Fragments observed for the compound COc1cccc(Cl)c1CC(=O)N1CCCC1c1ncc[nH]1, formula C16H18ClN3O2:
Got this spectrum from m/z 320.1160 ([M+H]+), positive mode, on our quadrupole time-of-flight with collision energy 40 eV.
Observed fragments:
{69.0453, 0.19} = C3H5N2+,
{70.0657, 0.09} = C4H8N+,
{81.0451, 0.02} = C4H5N2+,
{91.0546, 0.02} = C7H7+,
{106.0529, 0.11} = C6H6N2+,
{109.0766, 0.02} = C6H9N2+,
{119.0597, 0.07} = C7H7N2+,
{121.0764, 1.00} = C7H9N2+,
{125.0158, 0.24} = C7H6Cl+,
{127.0313, 0.06} = C7H8Cl+,
{138.1027, 0.04} = C7H12N3+,
{155.0261, 0.40} = C8H8ClO+
